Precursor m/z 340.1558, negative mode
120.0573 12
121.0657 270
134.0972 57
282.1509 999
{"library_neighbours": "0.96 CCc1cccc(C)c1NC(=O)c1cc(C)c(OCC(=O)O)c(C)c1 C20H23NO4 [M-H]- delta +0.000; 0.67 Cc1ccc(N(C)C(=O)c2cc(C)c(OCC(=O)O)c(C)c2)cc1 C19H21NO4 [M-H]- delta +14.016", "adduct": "[M-H]-", "formula": "C20H23NO4", "smiles": "Cc1cc(C(=O)Nc2ccccc2C(C)C)cc(C)c1OCC(=O)O", "instrument": "Bruker timsTOF Pro 2", "collision_energy": "stepped 20/40/60 eV", "ccs": "196.3"}
